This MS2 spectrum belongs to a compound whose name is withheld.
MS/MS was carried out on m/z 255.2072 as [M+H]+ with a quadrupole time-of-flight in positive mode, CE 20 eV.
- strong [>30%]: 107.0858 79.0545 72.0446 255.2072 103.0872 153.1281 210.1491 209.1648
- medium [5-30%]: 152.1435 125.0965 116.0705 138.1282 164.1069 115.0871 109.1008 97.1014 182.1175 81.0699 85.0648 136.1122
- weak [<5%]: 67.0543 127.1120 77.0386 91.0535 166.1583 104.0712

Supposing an [M+H]+ ion, M works out to 255.2072 - 1.0073 = 254.1999 Da.
Exam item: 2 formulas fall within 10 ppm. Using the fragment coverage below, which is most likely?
C14H26N2O2 +1.9 ppm, 97%
C7H23FN8O +8.0 ppm, 38%
Unlike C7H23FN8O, C14H26N2O2 can explain m/z 153.1281, namely as C10H17O+.
On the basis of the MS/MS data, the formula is C14H26N2O2 (+1.9 ppm; 3 rings and double bonds).
Major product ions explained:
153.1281 C10H17O+, loss of C4H10N2O
107.0858 C8H11+, loss of C6H16N2O2
103.0872 C4H11N2O+, loss of C10H16O
79.0545 C6H7+, loss of C8H20N2O2
72.0446 C3H6NO+, loss of C11H21NO
The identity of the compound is CCOC1CC(N(C)C(=O)N(C)C)C12CCCC2, formula C14H26N2O2.
